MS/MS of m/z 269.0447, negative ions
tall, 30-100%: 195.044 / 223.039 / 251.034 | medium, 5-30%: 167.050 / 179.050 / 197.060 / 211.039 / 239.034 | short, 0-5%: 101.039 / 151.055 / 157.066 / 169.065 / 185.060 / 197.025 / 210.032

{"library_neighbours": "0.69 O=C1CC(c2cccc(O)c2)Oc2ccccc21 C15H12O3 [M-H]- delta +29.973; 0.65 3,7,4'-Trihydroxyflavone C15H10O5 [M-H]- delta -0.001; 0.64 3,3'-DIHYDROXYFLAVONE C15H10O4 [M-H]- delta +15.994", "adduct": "[M-H]-", "candidate_formulas": "C10H11ClN4O3 (0.0 ppm), C8H7FN6O4 (+2.6 ppm), C15H10O5 (-3.1 ppm), C6H9F3N6OS (+3.4 ppm), C9H15ClO7 (+5.0 ppm); 19 CHNOPSFCl formulas within 5 ppm", "formula": "C15H10O5", "fragments": "251.034 C15H7O4-; 239.034 C14H7O4-; 223.039 C14H7O3-; 211.039 C13H7O3-; 197.060 C13H9O2-; 195.044 C13H7O2-; 179.050 C13H7O-; 167.050 C12H7O-", "class": "Benzenoids > Anthracenes > Anthraquinones", "np_class": "Polyketides / Polycyclic aromatic polyketides", "smiles": "O=C1c2ccccc2C(=O)c2c1cc(O)c(CO)c2O", "name": "Lucidin", "instrument": "Orbitrap ID-X", "collision_energy": "NCE 60%"}
